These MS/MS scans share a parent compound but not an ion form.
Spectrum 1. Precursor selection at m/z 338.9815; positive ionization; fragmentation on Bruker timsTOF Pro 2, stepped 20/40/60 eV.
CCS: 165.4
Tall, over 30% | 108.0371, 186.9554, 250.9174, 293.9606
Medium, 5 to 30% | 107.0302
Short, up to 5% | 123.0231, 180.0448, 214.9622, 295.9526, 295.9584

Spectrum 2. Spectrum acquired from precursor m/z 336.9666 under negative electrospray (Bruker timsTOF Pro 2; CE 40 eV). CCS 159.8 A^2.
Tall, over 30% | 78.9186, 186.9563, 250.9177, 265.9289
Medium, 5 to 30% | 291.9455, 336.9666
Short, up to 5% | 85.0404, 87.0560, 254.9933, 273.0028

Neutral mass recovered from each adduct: 337.9742 from 338.9815 as [M+H]+; 337.9739 from 336.9666 as [M-H]-.
1. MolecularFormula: C10H12BrFN2O3S
2. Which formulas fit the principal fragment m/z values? from the [M-H]- precursor, 291.9455 C9H8BrFNO2S-; 265.9289 C7H6BrFNO2S-; 186.9563 C7H5BrF-; 78.9186 Br-
3. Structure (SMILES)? Cc1cc(F)c(Br)cc1S(=O)(=O)NC(C)C(N)=O
4. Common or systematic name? (2S)-2-(5-bromo-4-fluoro-2-methylbenzenesulfonamido)propanamide
